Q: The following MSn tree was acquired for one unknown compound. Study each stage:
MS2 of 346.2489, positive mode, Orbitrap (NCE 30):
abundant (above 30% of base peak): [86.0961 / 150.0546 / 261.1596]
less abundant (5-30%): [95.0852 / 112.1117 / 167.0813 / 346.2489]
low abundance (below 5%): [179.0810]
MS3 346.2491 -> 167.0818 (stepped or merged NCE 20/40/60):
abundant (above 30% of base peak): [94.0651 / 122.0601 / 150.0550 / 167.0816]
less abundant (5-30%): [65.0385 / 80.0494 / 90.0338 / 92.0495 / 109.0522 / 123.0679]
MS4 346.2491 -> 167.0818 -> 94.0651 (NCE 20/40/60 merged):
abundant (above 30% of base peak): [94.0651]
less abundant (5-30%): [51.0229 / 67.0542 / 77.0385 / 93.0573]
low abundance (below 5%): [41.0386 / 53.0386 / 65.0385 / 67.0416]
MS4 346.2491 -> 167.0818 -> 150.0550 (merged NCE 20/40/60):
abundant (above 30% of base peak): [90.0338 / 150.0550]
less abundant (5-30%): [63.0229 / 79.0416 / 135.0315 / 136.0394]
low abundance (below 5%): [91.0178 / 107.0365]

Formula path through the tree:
C20H32N3O2+ -(C12H21N)-> C8H11N2O2+ -(C2H3NO2)-> C6H8N+
C20H32N3O2+ -(C12H21N)-> C8H11N2O2+ -(H3N)-> C8H8NO2+
1. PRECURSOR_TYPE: [M+H]+
2. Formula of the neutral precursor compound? C20H31N3O2
3. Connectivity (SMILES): COc1ccc(CC(=O)NCC2(N3CCCCC3)CCCCC2)nc1
